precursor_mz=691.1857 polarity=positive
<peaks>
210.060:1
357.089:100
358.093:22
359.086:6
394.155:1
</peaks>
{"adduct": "[2M+Na]+", "neutral_mass": "334.0987", "formula": "C16H18N2O4S", "name": "1-(benzenesulfonyl)-N-[(furan-2-yl)methyl]pyrrolidine-2-carboxamide", "smiles": "O=C(NCc1ccco1)C1CCCN1S(=O)(=O)c1ccccc1", "instrument": "Bruker timsTOF Pro 2", "collision_energy": "20/40/60 eV combined", "ccs": "251.0"}
